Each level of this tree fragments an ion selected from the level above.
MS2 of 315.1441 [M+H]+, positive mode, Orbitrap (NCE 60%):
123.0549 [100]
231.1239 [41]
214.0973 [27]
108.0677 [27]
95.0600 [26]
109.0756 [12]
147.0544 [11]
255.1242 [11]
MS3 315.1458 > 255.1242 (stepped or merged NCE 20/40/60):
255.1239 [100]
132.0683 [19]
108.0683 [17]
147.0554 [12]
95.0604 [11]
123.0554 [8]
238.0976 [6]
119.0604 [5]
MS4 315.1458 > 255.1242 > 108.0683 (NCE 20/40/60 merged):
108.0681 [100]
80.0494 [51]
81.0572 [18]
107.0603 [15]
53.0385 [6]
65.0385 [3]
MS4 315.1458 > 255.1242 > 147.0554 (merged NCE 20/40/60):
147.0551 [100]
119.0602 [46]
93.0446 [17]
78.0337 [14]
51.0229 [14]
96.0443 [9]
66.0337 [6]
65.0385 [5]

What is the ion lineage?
C16H19N4O3+ -(C2H4O2)-> C14H15N4O+ -(C8H7N2O)-> C6H8N2+
C16H19N4O3+ -(C2H4O2)-> C14H15N4O+ -(C6H8N2)-> C8H7N2O+
1. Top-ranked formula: C16H18N4O3
2. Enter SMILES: c1(N)cc(Oc2ccc(NC(C)=O)c(N)c2)ccc1NC(C)=O
